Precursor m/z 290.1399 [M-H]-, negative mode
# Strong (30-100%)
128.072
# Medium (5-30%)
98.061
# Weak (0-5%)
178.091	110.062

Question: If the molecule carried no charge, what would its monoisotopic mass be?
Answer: 291.1471
Question: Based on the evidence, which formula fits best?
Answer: C16H21NO4
Question: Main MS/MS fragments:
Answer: 178.091 C10H12NO2-, 128.072 C6H10NO2-, 110.062 C6H8NO-, 98.061 C5H8NO-
Question: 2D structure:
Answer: Cc1ccccc1C(CC(=O)O)NC(=O)C1CCOCC1
Question: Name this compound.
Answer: 3-(2-methylphenyl)-3-[(oxan-4-yl)formamido]propanoic acid
Question: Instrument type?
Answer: Bruker timsTOF Pro 2
Question: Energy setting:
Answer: 40 eV
Question: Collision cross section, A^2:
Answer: 175.5
